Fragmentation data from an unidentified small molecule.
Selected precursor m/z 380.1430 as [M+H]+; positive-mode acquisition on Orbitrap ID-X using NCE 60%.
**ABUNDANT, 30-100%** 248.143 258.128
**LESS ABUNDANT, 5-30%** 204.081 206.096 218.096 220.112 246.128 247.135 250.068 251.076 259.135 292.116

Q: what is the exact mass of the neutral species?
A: 379.1354
Q: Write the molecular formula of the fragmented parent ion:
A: C21H22N3O2S+
Q: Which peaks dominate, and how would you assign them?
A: 259.135 C19H17N+; 258.128 C19H16N+; 248.143 C18H18N+; 246.128 C18H16N+; 206.096 C15H12N+
Q: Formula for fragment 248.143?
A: C18H18N+
Q: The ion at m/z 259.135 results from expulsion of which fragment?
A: C2H5N2O2S
Q: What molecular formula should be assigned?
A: C21H21N3O2S
Q: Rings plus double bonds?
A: 13
Q: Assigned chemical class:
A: Piperidines / Phenylpiperidines
Q: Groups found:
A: imide, primary amine, aniline nitrogen, thioether, benzene ring, piperidine
Q: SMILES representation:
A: NC1CCCN(c2c(C=C3SC(=O)NC3=O)cccc2-c2ccccc2)C1
